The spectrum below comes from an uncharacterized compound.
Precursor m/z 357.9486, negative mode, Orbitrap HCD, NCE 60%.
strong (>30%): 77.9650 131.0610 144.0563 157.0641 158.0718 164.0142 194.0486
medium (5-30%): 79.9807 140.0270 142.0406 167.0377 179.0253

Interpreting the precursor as [M-H]- gives M = 357.9486 + 1.0073, i.e. 358.9559 Da.
Candidate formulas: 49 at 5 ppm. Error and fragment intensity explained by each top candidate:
C8H11ClN3O5PS2 -2.1 ppm, 85%
C9H11Cl2N3O4S2 -2.6 ppm, 95%
C9H8Cl2FN3O5S +3.6 ppm, 87%
Consensus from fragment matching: C9H11Cl2N3O4S2 (-2.6 ppm error, RDBE 5).
Interpretation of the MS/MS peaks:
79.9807 H2NO2S-, loss of C9H8Cl2N2O2S
77.9650 NO2S-, loss of C9H10Cl2N2O2S
Fragment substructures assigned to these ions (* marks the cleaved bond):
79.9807 *S(N)(=O)=O
77.9650 *S(N)(=O)=O
Identity: methyclothiazide, C9H11Cl2N3O4S2, structure CN1C(CCl)Nc2cc(Cl)c(S(N)(=O)=O)cc2S1(=O)=O.
Predicted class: Thiadiazines / Benzothiadiazines
